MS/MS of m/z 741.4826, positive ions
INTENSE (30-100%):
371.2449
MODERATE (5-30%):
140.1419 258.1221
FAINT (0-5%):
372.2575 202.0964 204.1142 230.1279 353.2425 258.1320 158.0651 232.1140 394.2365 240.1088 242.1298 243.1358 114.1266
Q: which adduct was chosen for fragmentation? [2M+H]+. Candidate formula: C21H30N4O2. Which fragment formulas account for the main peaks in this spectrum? 371.2449 C21H31N4O2+; 258.1221 C14H16N3O2+; 140.1419 C9H18N+. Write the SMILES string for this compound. Cc1c(NC(=O)C(C)N2CC(C)CC(C)C2)c(=O)n(-c2ccccc2)n1C. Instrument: Bruker timsTOF Pro 2. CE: 20/40/60 eV combined. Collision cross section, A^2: 273.6.
